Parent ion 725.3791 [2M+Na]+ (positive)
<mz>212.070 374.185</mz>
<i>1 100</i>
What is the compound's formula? C21H25N3O2. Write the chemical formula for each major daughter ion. 374.185 C21H25N3NaO2+. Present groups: amide; aniline nitrogen; benzene ring. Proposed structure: CC(=O)NC(CC(=O)N1CCN(C)c2ccccc2C1)c1ccccc1. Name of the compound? N-[3-(1-methyl-2,3,4,5-tetrahydro-1H-1,4-benzodiazepin-4-yl)-3-oxo-1-phenylpropyl]acetamide. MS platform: Bruker timsTOF Pro 2. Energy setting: 60 eV. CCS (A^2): 270.6.
